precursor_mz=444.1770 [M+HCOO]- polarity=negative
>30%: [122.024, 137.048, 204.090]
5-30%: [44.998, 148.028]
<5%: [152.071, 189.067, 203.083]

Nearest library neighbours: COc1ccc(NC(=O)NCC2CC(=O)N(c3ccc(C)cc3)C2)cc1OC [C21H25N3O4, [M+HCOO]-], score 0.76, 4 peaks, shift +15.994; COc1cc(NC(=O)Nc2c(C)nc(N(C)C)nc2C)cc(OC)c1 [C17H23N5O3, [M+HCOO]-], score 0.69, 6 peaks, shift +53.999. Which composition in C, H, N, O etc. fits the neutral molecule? C21H25N3O5. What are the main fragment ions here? 204.090 C11H12N2O2-; 152.071 C8H10NO2-; 148.028 C7H4N2O2-; 137.048 C7H7NO2-. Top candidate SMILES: COc1cccc(NC(=O)Nc2ccc3c(c2)N(C)C(=O)C(C)(C)CO3)c1OC. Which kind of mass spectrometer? Orbitrap ID-X. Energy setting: NCE 60%.
